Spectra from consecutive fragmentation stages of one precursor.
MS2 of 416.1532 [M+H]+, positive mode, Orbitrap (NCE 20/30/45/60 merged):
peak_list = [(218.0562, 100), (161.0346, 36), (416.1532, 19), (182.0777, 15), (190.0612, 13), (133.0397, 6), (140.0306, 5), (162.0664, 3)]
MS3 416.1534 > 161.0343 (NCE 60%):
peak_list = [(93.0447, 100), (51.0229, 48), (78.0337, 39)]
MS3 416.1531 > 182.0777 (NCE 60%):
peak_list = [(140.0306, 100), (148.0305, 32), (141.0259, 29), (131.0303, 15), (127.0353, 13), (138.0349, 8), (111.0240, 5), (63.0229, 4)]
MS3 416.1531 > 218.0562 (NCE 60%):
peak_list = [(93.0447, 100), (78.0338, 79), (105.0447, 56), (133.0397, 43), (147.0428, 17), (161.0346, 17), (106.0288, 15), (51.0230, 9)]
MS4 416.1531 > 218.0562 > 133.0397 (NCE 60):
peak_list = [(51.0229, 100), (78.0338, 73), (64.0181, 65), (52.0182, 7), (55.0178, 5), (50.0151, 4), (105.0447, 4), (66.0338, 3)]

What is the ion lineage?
C20H20F2N5O3+ -(C12H15F2N3O)-> C8H5N2O2+
C20H20F2N5O3+ -(C10H10N4O3)-> C10H10F2N+
C20H20F2N5O3+ -(C10H12F2N2)-> C10H8N3O3+
1. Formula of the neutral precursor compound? C20H19F2N5O3
2. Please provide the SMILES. Cn1c(=O)c2cc(C(=O)NC3CCN(c4ccc(F)cc4F)C3)cnc2n(C)c1=O
